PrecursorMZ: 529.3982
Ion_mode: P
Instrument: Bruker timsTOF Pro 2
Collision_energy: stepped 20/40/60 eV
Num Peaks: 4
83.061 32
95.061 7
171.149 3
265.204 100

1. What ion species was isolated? [2M+H]+
2. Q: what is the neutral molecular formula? C14H24N4O
3. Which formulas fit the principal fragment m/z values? 265.204 C14H25N4O+, 95.061 C5H7N2+, 83.061 C4H7N2+
4. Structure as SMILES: Cc1n[nH]cc1CNC(=O)NCC1CCC(C)CC1
5. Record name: 3-[(3-methyl-1H-pyrazol-4-yl)methyl]-1-[(4-methylcyclohexyl)methyl]urea
